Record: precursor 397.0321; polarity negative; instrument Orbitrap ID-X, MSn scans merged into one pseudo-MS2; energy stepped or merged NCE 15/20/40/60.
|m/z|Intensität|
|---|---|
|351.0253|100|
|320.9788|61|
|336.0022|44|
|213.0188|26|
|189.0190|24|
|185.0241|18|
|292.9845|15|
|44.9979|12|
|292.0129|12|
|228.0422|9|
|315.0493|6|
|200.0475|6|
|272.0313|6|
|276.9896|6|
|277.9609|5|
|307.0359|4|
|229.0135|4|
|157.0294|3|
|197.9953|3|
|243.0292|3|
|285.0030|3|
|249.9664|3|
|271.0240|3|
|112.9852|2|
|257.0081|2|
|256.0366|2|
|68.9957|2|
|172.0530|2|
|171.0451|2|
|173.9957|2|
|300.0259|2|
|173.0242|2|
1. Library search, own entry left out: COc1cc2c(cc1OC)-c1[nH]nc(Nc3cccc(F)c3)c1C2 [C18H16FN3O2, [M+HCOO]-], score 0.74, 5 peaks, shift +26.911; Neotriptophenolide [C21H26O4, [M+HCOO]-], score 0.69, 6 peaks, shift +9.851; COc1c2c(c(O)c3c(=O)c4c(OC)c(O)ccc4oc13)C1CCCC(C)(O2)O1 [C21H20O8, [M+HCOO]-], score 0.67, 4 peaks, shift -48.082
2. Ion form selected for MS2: [M+HCOO]-
3. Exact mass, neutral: 352.0350
4. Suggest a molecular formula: C16H13ClO7
5. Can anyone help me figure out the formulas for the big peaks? 351.0253 C16H12ClO7-; 336.0022 C15H9ClO7-; 320.9788 C14H6ClO7-; 292.9845 C13H6ClO6-; 292.0129 C14H9ClO5-; 213.0188 C12H5O4-; 189.0190 C10H5O4-; 185.0241 C11H5O3-
6. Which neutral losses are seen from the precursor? CH2O2 (formic acid from the adduct) to 351.0253
7. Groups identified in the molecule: ketone; phenol; alcohol; methoxy; benzene ring
8. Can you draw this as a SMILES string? C1(C)(O)C(Cl)=C(OC)C(=O)c2oc(=O)c3c(O)cc(OC)cc3c21
9. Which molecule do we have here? (1R)-2-chloro-1,7-dihydroxy-3,9-dimethoxy-1-methylbenzo[c]chromene-4,6-dione
10. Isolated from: Rhizopycnis vagum
